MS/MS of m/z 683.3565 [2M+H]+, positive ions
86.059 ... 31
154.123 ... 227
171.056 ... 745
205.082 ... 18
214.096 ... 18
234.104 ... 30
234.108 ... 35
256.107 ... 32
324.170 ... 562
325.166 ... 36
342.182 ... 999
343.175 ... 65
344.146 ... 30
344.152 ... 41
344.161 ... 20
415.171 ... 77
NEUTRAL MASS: 341.1739
FORMULA: C19H23N3O3
PRECURSOR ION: C38H47N6O6+
SMILES: O=C(c1ccc(-n2cccn2)cc1)N1CCOCC1C1CCCC1O
INSTRUMENT: Bruker timsTOF Pro 2
COLLISION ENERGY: 40 eV
CCS: 254.6
